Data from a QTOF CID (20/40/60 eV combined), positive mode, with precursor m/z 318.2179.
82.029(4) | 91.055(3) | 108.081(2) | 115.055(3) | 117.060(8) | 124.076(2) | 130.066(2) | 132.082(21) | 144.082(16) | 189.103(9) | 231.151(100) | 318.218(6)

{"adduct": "[M+H]+", "candidate_formulas": "C18H27N3O2 (+0.9 ppm), C8H25F2N9O2 (+2.2 ppm), C11H24FN9O (+5.8 ppm), C14H23N9 (+9.4 ppm), C15H31N3O2S (-9.7 ppm); 12 CHNOPSFCl formulas within 10 ppm", "formula": "C18H27N3O2", "smiles": "CC(C)N1CCC(Nc2ccccc2CN2CCOCC2)C1=O"}
